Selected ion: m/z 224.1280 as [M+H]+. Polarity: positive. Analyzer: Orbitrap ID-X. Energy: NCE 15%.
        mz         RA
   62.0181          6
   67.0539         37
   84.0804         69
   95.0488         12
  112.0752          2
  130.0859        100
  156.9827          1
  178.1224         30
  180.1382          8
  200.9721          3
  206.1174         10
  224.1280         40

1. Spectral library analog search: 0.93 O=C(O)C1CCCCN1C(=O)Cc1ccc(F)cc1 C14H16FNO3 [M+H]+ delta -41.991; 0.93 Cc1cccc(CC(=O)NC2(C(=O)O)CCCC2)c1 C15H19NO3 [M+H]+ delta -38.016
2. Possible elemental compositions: C10H19F2NS (+0.4 ppm), C12H17NO3 (-0.5 ppm), C7H18ClN5O (+3.3 ppm); 4 CHNOPSFCl formulas within 5 ppm
3. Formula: C12H17NO3
4. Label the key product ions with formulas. 206.1174 C12H16NO2+, 180.1382 C11H18NO+, 178.1224 C11H16NO+, 130.0859 C6H12NO2+, 95.0488 C6H7O+, 84.0804 C5H10N+, 67.0539 C5H7+
